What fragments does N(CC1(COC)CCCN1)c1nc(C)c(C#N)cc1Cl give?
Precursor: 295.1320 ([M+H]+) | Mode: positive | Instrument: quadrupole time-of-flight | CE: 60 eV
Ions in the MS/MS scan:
96.0812  1.00 C6H10N+ / 80.0500  0.32 C5H6N+ / 81.0577  0.28 C5H7N+ / 123.9952  0.15 C6H3ClN+ / 77.0391  0.14 C6H5+ / 79.0546  0.10 C6H7+ / 180.0327  0.08 C8H7ClN3+ / 151.0063  0.08 C7H4ClN2+ / 98.0970  0.04 C6H12N+ / 94.0655  0.03 C6H8N+ / 115.0300  0.03 C7H3N2+ / 117.0453  0.03 C7H5N2+ / 68.0497  0.03 C4H6N+ / 90.0348  0.02 C6H4N+ / 153.0212  0.02 C7H6ClN2+ / 105.0452  0.02 C6H5N2+
